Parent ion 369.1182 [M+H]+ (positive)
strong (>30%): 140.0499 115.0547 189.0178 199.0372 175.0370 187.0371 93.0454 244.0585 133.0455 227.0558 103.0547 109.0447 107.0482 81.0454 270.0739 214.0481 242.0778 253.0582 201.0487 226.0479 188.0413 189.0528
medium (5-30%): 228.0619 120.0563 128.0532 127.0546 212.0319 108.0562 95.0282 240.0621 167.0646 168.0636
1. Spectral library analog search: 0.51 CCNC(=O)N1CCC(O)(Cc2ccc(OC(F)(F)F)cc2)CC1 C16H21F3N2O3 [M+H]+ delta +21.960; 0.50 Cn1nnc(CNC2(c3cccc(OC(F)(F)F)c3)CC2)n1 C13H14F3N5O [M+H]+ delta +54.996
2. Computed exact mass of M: 368.1096
3. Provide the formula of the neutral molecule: C16H15F3N4O3
4. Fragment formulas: 199.0372 C10H6F3O+, 140.0499 C10H6N+, 115.0547 C9H7+
5. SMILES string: NC(=O)c1cnc(N2CCOC(c3cccc(OC(F)(F)F)c3)C2)cn1
6. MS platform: Bruker timsTOF Pro 2
7. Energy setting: 60 eV
